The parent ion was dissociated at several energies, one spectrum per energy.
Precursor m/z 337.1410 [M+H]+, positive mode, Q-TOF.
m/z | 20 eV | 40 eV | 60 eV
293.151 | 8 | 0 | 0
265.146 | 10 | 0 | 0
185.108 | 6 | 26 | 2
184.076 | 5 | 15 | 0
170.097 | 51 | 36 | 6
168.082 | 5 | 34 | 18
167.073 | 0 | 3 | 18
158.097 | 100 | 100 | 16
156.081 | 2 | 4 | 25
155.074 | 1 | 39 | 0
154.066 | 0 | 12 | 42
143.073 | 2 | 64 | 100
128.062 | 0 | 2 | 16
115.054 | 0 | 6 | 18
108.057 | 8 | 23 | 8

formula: C17H16N6O2
smiles: Cc1c(C(=O)O)nnn1-c1cccc2c1CCN(c1cnccn1)C2
